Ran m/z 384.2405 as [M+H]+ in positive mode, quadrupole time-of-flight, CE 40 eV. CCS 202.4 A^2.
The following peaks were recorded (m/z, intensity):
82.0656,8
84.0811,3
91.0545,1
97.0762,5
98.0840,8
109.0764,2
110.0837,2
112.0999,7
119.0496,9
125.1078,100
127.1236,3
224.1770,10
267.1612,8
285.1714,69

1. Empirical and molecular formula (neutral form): C21H29N5O2
2. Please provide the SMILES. Cc1ccccc1-c1nc(CN2CCN(C(C)C(=O)N3CCCC3)CC2)no1
